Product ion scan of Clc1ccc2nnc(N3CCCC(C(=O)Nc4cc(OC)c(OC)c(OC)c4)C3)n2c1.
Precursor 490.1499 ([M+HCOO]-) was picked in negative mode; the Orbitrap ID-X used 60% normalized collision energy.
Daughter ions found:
picco 44.9977: 3
picco 152.0345: 91
picco 163.9981: 5
picco 167.0123: 6
picco 167.0579: 100
picco 179.0215: 13
picco 193.0277: 19
picco 194.0448: 11
picco 197.0825: 8
picco 234.0760: 6
picco 249.0996: 12
picco 414.0967: 25
